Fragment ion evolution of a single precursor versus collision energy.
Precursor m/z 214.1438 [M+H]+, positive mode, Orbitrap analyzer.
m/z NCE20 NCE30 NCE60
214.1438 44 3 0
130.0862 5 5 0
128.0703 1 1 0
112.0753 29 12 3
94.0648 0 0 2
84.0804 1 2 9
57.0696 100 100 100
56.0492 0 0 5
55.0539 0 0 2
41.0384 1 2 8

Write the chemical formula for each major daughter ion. 112.0753 C6H10NO+, 57.0696 C4H9+
Neutral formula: C11H19NO3
Which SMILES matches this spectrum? C1CC(C(=O)O)CCN1C(=O)C(C)(C)C
